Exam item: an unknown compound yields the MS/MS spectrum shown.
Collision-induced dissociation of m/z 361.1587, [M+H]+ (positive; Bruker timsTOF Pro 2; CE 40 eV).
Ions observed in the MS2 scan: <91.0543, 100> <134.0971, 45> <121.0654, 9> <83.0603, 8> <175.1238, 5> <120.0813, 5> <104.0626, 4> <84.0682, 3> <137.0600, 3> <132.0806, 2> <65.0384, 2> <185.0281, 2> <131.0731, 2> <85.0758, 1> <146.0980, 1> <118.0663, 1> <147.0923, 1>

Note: [M+H]+ assumed; M = 361.1587 - 1.0073 = 360.1514 Da.
Mass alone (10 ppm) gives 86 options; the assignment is C19H24N2O3S, error +1.8 ppm, RDBE 9.
Product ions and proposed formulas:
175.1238 C11H15N2+, loss of C8H10O3S
134.0971 C9H12N+, loss of C10H13NO3S
121.0654 C8H9O+, loss of C11H16N2O2S
120.0813 C8H10N+, loss of C11H15NO3S
104.0626 C8H8+, loss of C11H17N2O3S
91.0543 C7H7+, loss of C12H18N2O3S; benzyl/tropylium
83.0603 C4H7N2+, loss of C15H18O3S
The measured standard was 1-benzyl-4-(2-methoxy-4-methylbenzenesulfonyl)piperazine (C19H24N2O3S), SMILES COc1cc(C)ccc1S(=O)(=O)N1CCN(Cc2ccccc2)CC1.
